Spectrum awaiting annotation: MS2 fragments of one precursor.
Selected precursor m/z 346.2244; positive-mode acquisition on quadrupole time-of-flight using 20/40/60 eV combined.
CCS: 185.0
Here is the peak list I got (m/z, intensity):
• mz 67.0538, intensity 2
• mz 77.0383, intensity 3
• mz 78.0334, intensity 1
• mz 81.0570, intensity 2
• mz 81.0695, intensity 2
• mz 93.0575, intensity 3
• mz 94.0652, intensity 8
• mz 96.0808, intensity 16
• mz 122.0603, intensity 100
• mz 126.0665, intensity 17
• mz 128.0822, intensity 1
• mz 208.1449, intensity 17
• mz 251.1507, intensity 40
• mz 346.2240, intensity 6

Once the [M+H]+ adduct is accounted for, M = 346.2244 - 1.0073 = 345.2171 Da.
At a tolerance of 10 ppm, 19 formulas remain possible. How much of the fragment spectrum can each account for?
C18H27N5O2 +1.9 ppm, 100%
C16H32N3O3P -2.9 ppm, 100%
C13H28ClN9 +4.4 ppm, 100%
C13H25F2N9 -8.6 ppm, 81%
C16H26F3N5 +9.0 ppm, 99%
Fragment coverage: C18H27N5O2 equals C13H28ClN9. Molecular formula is C18H27N5O2 (+1.9 ppm, RDBE 8).
Explained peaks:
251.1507 C12H19N4O2+, loss of C6H9N
208.1449 C11H18N3O+, loss of C7H10N2O
126.0665 C5H8N3O+, loss of C13H20N2O
122.0603 C7H8NO+, loss of C11H20N4O
96.0808 C6H10N+, loss of C12H18N4O2
Possible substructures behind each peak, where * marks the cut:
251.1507 *C(=O)NC1CCCCC1Cc1nn(C)c(=O)n1C
208.1449 *C1CCCCC1Cc1nn(C)c(=O)n1C
126.0665 *Cc1nn(C)c(=O)n1C
122.0603 *C(=O)c1c(C)ccn1C
Answer: C18H27N5O2, Cc1ccn(C)c1C(=O)NC1CCCCC1Cc1nn(C)c(=O)n1C
